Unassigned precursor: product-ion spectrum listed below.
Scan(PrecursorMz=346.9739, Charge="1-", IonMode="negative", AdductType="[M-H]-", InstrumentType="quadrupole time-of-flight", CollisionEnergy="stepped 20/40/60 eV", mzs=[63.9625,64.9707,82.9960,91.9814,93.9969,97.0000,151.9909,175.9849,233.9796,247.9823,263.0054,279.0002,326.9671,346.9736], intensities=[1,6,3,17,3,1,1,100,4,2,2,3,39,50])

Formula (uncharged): C12H10ClFN2O3S2
Structural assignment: c1(F)cc(Cl)ccc1NC(=O)c1cc(S(=O)(=O)NC)cs1
